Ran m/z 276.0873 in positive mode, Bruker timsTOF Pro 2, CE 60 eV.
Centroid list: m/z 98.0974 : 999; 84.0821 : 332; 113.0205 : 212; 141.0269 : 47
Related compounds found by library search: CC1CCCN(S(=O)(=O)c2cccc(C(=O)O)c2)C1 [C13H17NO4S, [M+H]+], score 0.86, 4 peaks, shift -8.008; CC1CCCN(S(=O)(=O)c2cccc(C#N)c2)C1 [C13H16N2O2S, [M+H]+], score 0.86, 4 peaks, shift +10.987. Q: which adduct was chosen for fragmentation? [M+H]+. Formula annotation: C12H15F2NO2S. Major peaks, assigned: 113.0205 C6H3F2+; 98.0974 C6H12N+; 84.0821 C5H10N+. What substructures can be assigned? sulfonamide, benzene ring, piperidine, aryl fluoride. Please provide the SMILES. Fc1cc(S(=O)(=O)N2CCC(C)CC2)ccc1F.
